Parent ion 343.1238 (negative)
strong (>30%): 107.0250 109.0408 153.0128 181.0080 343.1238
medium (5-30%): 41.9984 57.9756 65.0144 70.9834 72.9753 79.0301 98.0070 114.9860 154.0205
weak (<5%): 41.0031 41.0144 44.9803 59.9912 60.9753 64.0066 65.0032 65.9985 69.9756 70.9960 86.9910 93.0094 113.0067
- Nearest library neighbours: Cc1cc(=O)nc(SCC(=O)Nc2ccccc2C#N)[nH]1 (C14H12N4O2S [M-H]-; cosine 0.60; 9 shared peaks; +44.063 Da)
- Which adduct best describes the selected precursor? [M-H]-
- Molecular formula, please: C17H20N4O2S
- Peak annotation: 181.0080 C7H5N2O2S-, 153.0128 C6H5N2OS-, 109.0408 C5H5N2O-, 107.0250 C5H3N2O-, 41.9984 CNO-
- Functional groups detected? amide; aniline nitrogen; thioether; benzene ring; piperazine; pyrimidine
- Please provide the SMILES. Cc1cc(=O)nc(SCC(=O)N2CCN(c3ccccc3)CC2)[nH]1
- Instrument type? Orbitrap ID-X, MSn scans merged into one pseudo-MS2
- Which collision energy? stepped or merged NCE 20/30/40/60
